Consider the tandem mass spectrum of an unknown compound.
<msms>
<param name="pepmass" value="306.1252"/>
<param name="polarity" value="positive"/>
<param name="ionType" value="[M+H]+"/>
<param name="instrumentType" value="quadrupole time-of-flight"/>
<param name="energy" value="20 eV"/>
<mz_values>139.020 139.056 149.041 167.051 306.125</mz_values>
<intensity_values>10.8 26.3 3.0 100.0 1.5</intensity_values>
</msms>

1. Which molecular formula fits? C15H16FN3O3
2. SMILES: CCOc1c(F)cccc1C(=O)NCc1nc(C2CC2)no1
